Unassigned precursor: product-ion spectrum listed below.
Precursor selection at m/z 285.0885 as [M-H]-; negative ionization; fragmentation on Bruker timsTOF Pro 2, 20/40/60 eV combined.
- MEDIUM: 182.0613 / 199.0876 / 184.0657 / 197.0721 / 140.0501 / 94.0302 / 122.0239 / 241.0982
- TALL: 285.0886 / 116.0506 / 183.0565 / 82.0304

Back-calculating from [M-H]-, 285.0885 + 1.0073 yields a neutral mass of 286.0958 Da.
Within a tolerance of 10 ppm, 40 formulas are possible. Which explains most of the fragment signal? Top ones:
C8H14N8O2S -0.9 ppm, 100%
C15H14N2O4 +1.5 ppm, 100%
C9H15N6O3P +5.1 ppm, 100%
C8H11FN8O3 +6.9 ppm, 100%
Tie-break: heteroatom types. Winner C15H14N2O4 (+1.5 ppm, RDBE 10); runner-up C8H14N8O2S needs more element kinds.
Fragment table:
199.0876 C12H11N2O-, loss of C3H2O3
197.0721 C12H9N2O-, loss of C3H4O3
140.0501 C10H6N-, loss of C5H7NO4
116.0506 C8H6N-, loss of C7H7NO4
82.0304 C4H4NO-, loss of C11H9NO3
Assigned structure Cc1cc(CC(=O)N2Cc3ccc(C(=O)O)cc3C2)no1; molecular formula C15H14N2O4.
